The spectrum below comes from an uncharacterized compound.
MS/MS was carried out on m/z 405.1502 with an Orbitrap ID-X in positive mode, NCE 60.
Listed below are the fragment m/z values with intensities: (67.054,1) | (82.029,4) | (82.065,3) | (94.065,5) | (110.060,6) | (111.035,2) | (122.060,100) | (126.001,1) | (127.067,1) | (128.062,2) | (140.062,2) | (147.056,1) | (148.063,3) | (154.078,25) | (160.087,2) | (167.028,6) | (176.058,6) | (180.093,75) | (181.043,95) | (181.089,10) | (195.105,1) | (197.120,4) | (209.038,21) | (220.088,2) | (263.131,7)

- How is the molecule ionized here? [M+H]+
- Mass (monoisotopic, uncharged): 404.1431
- formula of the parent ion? C18H22FN6O2S+
- Dominant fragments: 263.131 C13H16FN4O+, 181.089 C8H10FN4+, 181.043 C8H9N2OS+, 180.093 C9H11FN3+, 167.028 C7H7N2OS+, 154.078 C7H9FN3+, 122.060 C7H8NO+, 110.060 C6H8NO+
- Fragment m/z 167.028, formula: C7H7N2OS+
- Identify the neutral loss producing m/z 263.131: C5H6N2OS
- Chemical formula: C18H21FN6O2S
- How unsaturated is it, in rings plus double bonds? 11
- Which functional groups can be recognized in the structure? amide, aniline nitrogen, thioether, piperazine, pyrimidine, aryl fluoride
- Proposed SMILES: c1(F)c(C)ncnc1N1CCN(C(=O)CC2CSc3ncc(C)c(=O)n32)CC1
